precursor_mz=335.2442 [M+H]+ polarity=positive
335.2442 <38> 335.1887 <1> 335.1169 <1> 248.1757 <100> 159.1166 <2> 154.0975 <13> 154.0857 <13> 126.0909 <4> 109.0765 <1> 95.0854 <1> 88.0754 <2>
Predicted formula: C18H30N4O2. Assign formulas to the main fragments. 248.1757 C14H22N3O+; 154.0975 C7H12N3O+; 154.0857 C8H12NO2+. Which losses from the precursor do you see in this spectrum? C4H9NO (morpholine) to 248.1757. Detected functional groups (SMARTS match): amide; tertiary amine; morpholine; pyrazole. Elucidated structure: C1CCC(CNC(=O)Cn2nc(C)cc2C)(N2CCOCC2)CC1. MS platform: Orbitrap ID-X. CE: 20% (normalized).
